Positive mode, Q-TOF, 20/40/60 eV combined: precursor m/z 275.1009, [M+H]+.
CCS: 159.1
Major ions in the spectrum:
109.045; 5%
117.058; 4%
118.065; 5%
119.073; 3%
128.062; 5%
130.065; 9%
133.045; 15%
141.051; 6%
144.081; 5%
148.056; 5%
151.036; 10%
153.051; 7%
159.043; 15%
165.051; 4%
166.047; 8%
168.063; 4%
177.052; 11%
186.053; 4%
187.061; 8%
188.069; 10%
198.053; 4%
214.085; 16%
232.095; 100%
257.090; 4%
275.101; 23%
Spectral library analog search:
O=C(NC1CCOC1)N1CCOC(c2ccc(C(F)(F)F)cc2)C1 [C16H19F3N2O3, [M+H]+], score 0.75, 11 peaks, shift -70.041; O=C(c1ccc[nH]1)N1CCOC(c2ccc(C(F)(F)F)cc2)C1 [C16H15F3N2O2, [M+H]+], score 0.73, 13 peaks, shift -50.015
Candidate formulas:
C12H13F3N2O2 (+2.6 ppm), C9H20ClFN2O2S (+6.6 ppm), C8H20FN2O3PS (+7.3 ppm), C14H20ClFS (-8.0 ppm), C9H14N4O6 (+8.4 ppm); 28 CHNOPSFCl formulas within 10 ppm
Candidate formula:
C12H13F3N2O2
Main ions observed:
232.095 C11H13F3NO+; 214.085 C11H11F3N+; 188.069 C9H9F3N+; 187.061 C9H8F3N+; 177.052 C11H7F2+; 159.043 C8H6F3+; 133.045 C9H6F+; 130.065 C9H8N+
Present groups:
urea, benzene ring, morpholine, trifluoromethyl
Enter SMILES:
NC(=O)N1CCOC(c2ccc(C(F)(F)F)cc2)C1
Proposed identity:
2-[4-(trifluoromethyl)phenyl]morpholine-4-carboxamide
